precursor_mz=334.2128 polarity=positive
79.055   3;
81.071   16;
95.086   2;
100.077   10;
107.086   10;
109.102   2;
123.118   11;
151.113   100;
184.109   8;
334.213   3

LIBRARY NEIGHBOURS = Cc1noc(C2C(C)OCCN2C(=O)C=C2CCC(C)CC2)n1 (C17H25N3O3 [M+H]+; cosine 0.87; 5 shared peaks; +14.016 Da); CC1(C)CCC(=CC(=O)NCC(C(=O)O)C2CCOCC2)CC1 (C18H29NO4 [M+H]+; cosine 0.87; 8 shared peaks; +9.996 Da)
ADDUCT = [M+H]+
FORMULA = C18H27N3O3
FRAGMENTS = 184.109 C8H14N3O2+; 151.113 C10H15O+; 123.118 C9H15+; 107.086 C8H11+; 100.077 C5H10NO+; 81.071 C6H9+; 79.055 C6H7+
DIAGNOSTIC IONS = 100.077 = methylene-morpholinium
GROUPS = amide, morpholine
SMILES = Cc1noc(C2C(C)OCCN2C(=O)C=C2CCC(C)(C)CC2)n1
INSTRUMENT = Bruker timsTOF Pro 2
COLLISION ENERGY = 20/40/60 eV combined
CCS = 184.3
